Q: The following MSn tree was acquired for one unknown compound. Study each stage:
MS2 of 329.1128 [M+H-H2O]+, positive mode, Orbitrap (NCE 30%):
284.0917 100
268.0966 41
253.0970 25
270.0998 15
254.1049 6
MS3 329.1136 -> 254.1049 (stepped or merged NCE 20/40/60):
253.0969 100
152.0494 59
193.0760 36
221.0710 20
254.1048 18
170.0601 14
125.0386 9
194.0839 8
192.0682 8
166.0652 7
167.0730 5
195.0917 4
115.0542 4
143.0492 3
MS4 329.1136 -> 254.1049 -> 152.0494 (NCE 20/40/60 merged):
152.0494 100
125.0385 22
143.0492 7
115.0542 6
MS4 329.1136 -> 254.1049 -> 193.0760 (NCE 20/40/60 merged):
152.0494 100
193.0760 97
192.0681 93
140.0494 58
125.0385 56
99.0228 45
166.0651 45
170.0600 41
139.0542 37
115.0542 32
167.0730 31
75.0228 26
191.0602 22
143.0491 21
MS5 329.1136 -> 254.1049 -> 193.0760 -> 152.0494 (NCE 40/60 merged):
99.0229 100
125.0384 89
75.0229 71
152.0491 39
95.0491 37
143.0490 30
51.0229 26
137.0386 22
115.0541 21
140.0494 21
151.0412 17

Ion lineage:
C17H17N2O5+ -(C2H3O3)-> C15H14N2O2+ -(C2H5O2)-> C13H9N2+ -(C2H3N)-> C11H6N+
Predicted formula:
C17H18N2O6
Structural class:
Organoheterocyclic compounds > Pyridines and derivatives > Hydropyridines
Tentative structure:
COC(=O)C1=C(C)NC(C)=C(C(=O)OC)C1c1ccccc1[N+](=O)[O-]
Any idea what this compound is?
nifedipine
